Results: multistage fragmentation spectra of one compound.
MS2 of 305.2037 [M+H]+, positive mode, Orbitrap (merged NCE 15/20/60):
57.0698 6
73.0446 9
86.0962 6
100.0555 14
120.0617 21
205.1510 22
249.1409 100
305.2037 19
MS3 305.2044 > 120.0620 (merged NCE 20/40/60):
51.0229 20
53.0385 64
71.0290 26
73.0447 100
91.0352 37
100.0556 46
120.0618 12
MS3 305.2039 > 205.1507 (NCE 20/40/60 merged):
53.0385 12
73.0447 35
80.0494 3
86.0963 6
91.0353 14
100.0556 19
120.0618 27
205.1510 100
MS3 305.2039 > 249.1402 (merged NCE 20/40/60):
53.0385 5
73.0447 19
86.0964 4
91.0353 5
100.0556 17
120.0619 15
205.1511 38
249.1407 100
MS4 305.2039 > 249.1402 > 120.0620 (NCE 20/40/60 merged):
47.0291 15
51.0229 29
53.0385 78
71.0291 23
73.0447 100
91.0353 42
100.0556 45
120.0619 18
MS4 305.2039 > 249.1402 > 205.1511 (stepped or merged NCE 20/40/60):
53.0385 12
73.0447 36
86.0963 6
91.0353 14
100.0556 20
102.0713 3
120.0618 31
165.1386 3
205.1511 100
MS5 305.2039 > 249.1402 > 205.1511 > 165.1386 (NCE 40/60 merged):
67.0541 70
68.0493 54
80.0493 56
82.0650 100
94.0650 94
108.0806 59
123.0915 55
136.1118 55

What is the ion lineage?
C15H27F2N2O2+ -(C10H19NO2)-> C5H8F2N+
C15H27F2N2O2+ -(C5H8O2)-> C10H19F2N2+
C15H27F2N2O2+ -(CH9FO)-> C14H18FN2O+
FORMULA: C15H26F2N2O2
SMILES: C1(N2CCCCC2)CCN(C(=O)OC(C)(C)C)CC1(F)F
